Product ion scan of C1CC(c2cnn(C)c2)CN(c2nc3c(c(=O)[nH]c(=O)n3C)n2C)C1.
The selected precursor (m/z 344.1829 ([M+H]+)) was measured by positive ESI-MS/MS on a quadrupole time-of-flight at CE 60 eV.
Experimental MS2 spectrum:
[83.0617, 22.3]
[94.0655, 19.4]
[95.0610, 100.0]
[97.0646, 19.3]
[121.0766, 41.2]
[122.0601, 53.3]
[125.0824, 18.6]
[165.0795, 28.9]
[191.0922, 17.5]
[191.1295, 29.3]
[194.0662, 18.2]
[204.1013, 17.7]
